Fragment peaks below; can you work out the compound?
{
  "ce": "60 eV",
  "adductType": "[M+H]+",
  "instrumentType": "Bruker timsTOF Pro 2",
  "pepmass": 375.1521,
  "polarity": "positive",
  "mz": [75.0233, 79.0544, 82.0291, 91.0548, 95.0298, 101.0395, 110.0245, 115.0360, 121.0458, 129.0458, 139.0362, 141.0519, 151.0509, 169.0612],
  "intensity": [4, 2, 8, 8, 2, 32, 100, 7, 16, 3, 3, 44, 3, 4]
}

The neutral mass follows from [M+H]+ as 375.1521 - 1.0073 = 374.1448 Da.
Filtering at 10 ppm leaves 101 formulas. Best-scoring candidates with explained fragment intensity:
C13H20F2N8OS -0.2 ppm, 100%
C15H18N8O4 -0.7 ppm, 99%
C17H21F3N2O4 -1.4 ppm, 100%
C20H20F2N2O3 +1.7 ppm, 100%
C12H19FN8O5 -3.8 ppm, 100%
Candidates C20H20F2N2O3 and C17H21F3N2O4 share identical fragment coverage; final call C20H20F2N2O3 (+1.7 ppm, RDBE 11).
Taking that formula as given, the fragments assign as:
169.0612 C7H9N2O3+, loss of C13H12F2
141.0519 C8H7F2+, loss of C12H14N2O3
115.0360 C6H5F2+, loss of C14H16N2O3
91.0548 C7H7+, loss of C13H14F2N2O3; benzyl/tropylium
82.0291 C4H4NO+, loss of C16H17F2NO2
Proposed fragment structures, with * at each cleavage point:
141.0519 *C(C)c1ccc(F)c(F)c1
115.0360 *c1ccc(F)c(F)c1
91.0548 *C1C2C=CC(C2)C1*
82.0291 *C(=O)N(C)C(*)C
Identified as C(C)(c1ccc(F)c(F)c1)N(C)C(=O)CN1C(=O)C2C3C=CC(C3)C2C1=O (molecular formula C20H20F2N2O3).
